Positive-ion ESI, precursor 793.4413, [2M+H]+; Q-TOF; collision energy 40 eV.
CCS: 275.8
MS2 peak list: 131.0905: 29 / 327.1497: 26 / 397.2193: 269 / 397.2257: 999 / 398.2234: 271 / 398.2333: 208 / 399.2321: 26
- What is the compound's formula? C22H28N4O3
- Annotated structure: C(C)C(CC)n1nc(C(=O)N2CCc3c(cccc3N3CCOC3=O)C2)cc1C
